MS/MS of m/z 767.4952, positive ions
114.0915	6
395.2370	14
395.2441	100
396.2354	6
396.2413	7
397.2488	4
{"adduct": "[2M+Na]+", "formula": "C21H32N4O2", "fragments": "114.0915 C6H12NO+", "groups": "tertiary amine, urea, benzene ring, piperidine, morpholine", "name": "(1S)-1-methyl-N-{1-[2-(morpholin-4-yl)ethyl]piperidin-3-yl}-2,3-dihydro-1H-isoindole-2-carboxamide", "smiles": "CC1c2ccccc2CN1C(=O)NC1CCCN(CCN2CCOCC2)C1", "instrument": "Bruker timsTOF Pro 2", "collision_energy": "60 eV", "ccs": "274.9"}
